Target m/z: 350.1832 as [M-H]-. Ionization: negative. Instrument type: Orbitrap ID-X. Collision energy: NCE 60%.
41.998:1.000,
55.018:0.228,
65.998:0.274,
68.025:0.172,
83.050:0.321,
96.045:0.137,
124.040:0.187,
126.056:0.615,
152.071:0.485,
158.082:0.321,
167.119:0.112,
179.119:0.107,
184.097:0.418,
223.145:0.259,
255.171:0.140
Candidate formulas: C16H25N5O4 (-0.5 ppm), C15H29NO8 (+3.3 ppm), C17H26FN5S (+3.4 ppm); 14 CHNOPSFCl formulas within 5 ppm
What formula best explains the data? C16H25N5O4
Major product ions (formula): 184.097 C9H14NO3-, 152.071 C8H10NO2-, 126.056 C6H8NO2-, 83.050 C5H7O-, 41.998 CNO-
Report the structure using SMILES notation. COC1(C(=O)NC2CCN(C(=O)c3cn[nH]n3)C(C)C2)CCCOC1
